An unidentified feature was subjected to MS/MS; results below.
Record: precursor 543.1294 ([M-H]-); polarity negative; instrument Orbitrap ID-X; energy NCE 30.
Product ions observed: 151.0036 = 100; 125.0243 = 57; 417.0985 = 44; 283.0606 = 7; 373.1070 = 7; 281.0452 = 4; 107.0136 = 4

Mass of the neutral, [M-H]- basis: 543.1294 + 1.0073 = 544.1367 Da
Tolerance 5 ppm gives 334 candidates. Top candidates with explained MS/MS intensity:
C28H26F2O7S -0.1 ppm, 100%
C24H17FN10O5 -0.1 ppm, 100%
C20H22F2N6O10 +0.2 ppm, 100%
C30H24O10 -0.5 ppm, 100%
Coverage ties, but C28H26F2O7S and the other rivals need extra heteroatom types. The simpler C30H24O10 is right (-0.5 ppm; RDBE 19).
Annotated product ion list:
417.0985 C24H17O7-, loss of C6H6O3
373.1070 C23H17O5-, loss of C7H6O5
283.0606 C16H11O5-, loss of C14H12O5
281.0452 C16H9O5-, loss of C14H14O5
151.0036 C7H3O4-, loss of C23H20O6
125.0243 C6H5O3-, loss of C24H18O7
107.0136 C6H3O2-, loss of C24H20O8
Structural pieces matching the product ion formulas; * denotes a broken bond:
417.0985 *C(=O)C(c1c(O)cc(O)c2c1OC(c1ccc(O)cc1)C(O)C2)C(*)c1ccc(O)cc1
283.0606 *C(*)c1c(O)cc(O)c2c1OC(c1ccc(O)cc1)C(O)C2
151.0036 *Oc1cc(O)cc(O)c1C(*)=O
125.0243 *Oc1cc(O)cc(O)c1*
Compound: O=C1c2c(O)cc(O)cc2OC(c2ccc(O)cc2)C1c1c(O)cc(O)c2c1OC(c1ccc(O)cc1)C(O)C2; Formula: C30H24O10
